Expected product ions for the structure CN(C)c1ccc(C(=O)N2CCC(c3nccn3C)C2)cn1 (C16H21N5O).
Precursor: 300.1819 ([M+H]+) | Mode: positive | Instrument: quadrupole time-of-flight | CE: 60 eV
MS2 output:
major, > 30 %: 79.043, 94.066, 149.072 | moderate, 5–30 %: 80.050, 92.050, 93.058, 106.053, 121.077
